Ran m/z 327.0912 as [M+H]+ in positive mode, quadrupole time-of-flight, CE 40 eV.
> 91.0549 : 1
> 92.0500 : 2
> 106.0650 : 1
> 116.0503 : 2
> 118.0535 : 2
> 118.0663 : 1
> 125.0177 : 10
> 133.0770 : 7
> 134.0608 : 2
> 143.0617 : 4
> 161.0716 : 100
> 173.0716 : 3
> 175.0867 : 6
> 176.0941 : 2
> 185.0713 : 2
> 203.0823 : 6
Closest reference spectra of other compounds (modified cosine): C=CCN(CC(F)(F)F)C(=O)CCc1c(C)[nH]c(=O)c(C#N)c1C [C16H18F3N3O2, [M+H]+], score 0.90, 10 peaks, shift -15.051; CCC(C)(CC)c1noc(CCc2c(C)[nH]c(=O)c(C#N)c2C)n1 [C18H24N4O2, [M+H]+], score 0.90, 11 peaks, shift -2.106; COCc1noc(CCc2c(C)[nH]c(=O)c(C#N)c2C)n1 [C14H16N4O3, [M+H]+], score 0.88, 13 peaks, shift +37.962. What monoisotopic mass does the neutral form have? 326.0837. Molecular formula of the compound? C16H14N4O2S. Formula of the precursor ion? C16H15N4O2S+. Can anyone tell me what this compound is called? 4,6-dimethyl-2-oxo-5-{2-[3-(thiophen-3-yl)-1,2,4-oxadiazol-5-yl]ethyl}-1,2-dihydropyridine-3-carbonitrile. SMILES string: Cc1[nH]c(=O)c(C#N)c(C)c1CCc1nc(-c2ccsc2)no1.
